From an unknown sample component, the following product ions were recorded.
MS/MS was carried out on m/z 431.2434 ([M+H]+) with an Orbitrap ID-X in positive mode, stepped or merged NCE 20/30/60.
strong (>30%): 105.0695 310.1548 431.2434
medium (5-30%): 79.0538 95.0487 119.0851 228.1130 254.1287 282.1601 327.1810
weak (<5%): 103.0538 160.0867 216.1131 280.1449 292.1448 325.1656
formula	C26H30N4O2
smiles	CCc1ccc(Oc2nccnc2N2CCC(C(=O)NC(C)c3ccccc3)CC2)cc1
name	1-[3-(4-ethylphenoxy)pyrazin-2-yl]-N-(1-phenylethyl)piperidine-4-carboxamide
